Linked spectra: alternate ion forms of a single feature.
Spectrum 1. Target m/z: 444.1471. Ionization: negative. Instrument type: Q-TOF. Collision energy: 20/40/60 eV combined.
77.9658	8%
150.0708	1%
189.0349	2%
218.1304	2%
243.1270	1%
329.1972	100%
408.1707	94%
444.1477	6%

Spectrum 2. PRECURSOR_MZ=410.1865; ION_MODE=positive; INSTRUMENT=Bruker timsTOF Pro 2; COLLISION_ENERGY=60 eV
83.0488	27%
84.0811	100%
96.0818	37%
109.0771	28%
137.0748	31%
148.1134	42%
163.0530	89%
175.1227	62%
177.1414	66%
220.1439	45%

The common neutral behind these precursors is 409.1777 from 444.1471 as [M+Cl]-; 409.1792 from 410.1865 as [M+H]+.
formula: C18H27N5O4S
fragments: from the [M+Cl]- precursor, 408.1707 C18H26N5O4S-, 329.1972 C18H25N4O2-, 77.9658 NO2S-
smiles: N1(c2ccc(C(N)=O)cc2NC(=O)C2CCN(S(N)(=O)=O)CC2)CCCCC1
name: N-[5-carbamoyl-2-(piperidin-1-yl)phenyl]-1-sulfamoylpiperidine-4-carboxamide
